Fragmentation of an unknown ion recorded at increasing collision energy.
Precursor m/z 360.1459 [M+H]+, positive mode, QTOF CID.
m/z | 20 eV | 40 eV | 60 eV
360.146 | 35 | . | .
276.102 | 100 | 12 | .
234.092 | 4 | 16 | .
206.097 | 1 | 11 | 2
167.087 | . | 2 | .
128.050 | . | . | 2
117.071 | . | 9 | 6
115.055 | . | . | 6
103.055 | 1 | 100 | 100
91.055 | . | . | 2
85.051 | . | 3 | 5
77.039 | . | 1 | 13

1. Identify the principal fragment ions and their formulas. 276.102 C18H14NO2+, 234.092 C16H12NO+, 206.097 C15H12N+, 77.039 C6H5+
2. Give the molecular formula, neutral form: C20H17N5O2
3. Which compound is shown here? 3-(4,5-diphenyl-1,3-oxazol-2-yl)-N-(4H-1,2,4-triazol-3-yl)propanamide
4. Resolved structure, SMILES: O=C(CCc1nc(-c2ccccc2)c(-c2ccccc2)o1)Nc1nnc[nH]1
